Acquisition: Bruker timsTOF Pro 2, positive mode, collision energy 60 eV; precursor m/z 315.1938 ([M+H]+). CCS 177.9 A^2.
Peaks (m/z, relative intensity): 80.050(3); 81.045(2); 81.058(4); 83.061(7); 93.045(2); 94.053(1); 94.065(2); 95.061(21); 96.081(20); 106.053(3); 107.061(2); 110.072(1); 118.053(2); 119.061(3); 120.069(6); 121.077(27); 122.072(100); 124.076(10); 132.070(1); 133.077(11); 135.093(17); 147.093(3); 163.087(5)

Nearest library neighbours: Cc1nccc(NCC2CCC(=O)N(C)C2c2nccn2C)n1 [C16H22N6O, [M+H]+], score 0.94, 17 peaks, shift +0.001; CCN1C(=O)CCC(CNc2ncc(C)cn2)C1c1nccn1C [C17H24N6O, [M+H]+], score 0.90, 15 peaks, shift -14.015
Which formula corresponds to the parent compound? C16H22N6O
Translate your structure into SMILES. Cc1cc(NCC2CCC(=O)N(C)C2c2nccn2C)ncn1
